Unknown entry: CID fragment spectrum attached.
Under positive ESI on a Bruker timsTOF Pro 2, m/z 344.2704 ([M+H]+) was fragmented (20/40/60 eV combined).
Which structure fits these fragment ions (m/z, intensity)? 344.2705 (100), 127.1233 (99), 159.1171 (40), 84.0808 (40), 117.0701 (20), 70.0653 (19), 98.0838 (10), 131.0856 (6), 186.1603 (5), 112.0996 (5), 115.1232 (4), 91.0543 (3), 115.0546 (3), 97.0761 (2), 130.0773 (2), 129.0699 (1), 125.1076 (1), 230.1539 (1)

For [M+H]+ the neutral molecule weighs 344.2704 - 1.0073 = 343.2631.
Formula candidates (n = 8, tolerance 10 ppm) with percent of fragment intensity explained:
C18H34FN3O2 -1.1 ppm, 71%
C21H33N3O +2.2 ppm, 99%
C19H38NO2P -2.6 ppm, 23%
C14H30FN9 +6.7 ppm, 70%
C18H37N3OS -7.6 ppm, 71%
The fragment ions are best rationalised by C21H33N3O (delta +2.2 ppm, RDBE 7).
Fragment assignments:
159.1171 C12H15+, loss of C9H19N3O
131.0856 C10H11+, loss of C11H23N3O
127.1233 C7H15N2+, loss of C14H19NO
117.0701 C9H9+, loss of C12H25N3O
98.0838 C5H10N2+, loss of C16H24NO
84.0808 C5H10N+, loss of C16H24N2O
70.0653 C4H8N+, loss of C17H26N2O
Fragment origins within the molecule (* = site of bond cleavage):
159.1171 *C(C)c1ccc2c(c1)CCCC2
131.0856 *c1ccc2c(c1)CCCC2
127.1233 *CN1CCN(CC)CC1
ID: CCN1CCN(CCC(=O)NC(C)c2ccc3c(c2)CCCC3)CC1  FORMULA: C21H33N3O
